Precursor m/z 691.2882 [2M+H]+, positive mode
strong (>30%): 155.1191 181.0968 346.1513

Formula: C14H18F3N5O2. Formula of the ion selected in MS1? C28H37F6N10O4+. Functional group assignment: lactam, urea, piperidine, pyrazole, trifluoromethyl. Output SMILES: c1(C(F)(F)F)c(NC(=O)N2CCCC3C(=O)N(C)CC32)cnn1C. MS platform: Bruker timsTOF Pro 2. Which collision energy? 40 eV. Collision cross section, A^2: 243.5.
